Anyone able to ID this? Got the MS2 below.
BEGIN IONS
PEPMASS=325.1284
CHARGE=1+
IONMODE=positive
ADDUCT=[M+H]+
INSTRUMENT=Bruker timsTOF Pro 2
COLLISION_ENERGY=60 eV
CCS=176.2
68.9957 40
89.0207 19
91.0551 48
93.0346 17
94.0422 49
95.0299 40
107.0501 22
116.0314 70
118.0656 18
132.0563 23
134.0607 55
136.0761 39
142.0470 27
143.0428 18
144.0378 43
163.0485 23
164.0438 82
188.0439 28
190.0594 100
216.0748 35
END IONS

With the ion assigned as [M+H]+, the free molecule has mass 325.1284 - 1.0073 = 324.1211.
Mass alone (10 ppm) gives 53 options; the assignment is C15H15F3N4O, error +4.1 ppm, RDBE 9.
Top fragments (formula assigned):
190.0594 C7H7F3N3+, loss of C8H9NO
164.0438 C5H5F3N3+, loss of C10H11NO
136.0761 C8H10NO+, loss of C7H6F3N3
134.0607 C8H8NO+, loss of C7H8F3N3
68.9957 CF3+, loss of C14H16N4O
Substructure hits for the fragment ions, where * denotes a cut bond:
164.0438 *N(*)c1ccc(C(F)(F)F)nn1
68.9957 *C(F)(F)F
Structure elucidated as Oc1cccc(N2CCN(c3ccc(C(F)(F)F)nn3)CC2)c1; its formula is C15H15F3N4O.
